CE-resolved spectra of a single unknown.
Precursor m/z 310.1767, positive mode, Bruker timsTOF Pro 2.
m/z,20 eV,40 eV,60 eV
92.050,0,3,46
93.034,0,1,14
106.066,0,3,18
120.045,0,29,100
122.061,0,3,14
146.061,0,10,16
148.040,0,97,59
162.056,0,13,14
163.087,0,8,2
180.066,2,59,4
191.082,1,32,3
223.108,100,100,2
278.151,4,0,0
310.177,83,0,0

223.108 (C11H15N2O3+) is most intense at low collision energy but is overtaken by 120.045 (C7H6NO+) at high collision energy.
Q: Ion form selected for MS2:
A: [M+H]+
Q: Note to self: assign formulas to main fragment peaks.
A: 223.108 C11H15N2O3+; 191.082 C10H11N2O2+; 180.066 C9H10NO3+; 162.056 C9H8NO2+; 148.040 C8H6NO2+; 146.061 C9H8NO+; 122.061 C7H8NO+; 120.045 C7H6NO+
Q: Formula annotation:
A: C15H23N3O4
Q: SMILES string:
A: CCCNC(=O)CN1CCC(c2ocnc2C(=O)OC)CC1
Q: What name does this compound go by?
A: methyl 5-{1-[(propylcarbamoyl)methyl]piperidin-4-yl}-1,3-oxazole-4-carboxylate
